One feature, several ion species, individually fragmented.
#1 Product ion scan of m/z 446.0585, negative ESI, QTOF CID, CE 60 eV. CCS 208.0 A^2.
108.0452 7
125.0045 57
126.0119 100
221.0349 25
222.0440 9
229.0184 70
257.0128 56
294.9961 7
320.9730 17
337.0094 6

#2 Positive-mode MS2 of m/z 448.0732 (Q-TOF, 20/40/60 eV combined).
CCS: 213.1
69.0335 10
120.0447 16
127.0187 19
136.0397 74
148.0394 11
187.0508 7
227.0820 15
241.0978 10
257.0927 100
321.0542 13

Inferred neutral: 447.0658 from 446.0585 as [M-H]-, 447.0659 from 448.0732 as [M+H]+
formula: C20H18ClN3O5S
fragments: from the [M-H]- precursor, 320.9730 C13H6ClN2O4S-; 221.0349 C13H5N2O2-; 126.0119 C6H5ClN-; 108.0452 C6H6NO-
name: N-{3-[(2-chlorophenyl)sulfamoyl]-4-methoxyphenyl}-5-cyclopropyl-1,2-oxazole-3-carboxamide
smiles: c1(NS(=O)(=O)c2cc(NC(=O)c3cc(C4CC4)on3)ccc2OC)ccccc1Cl
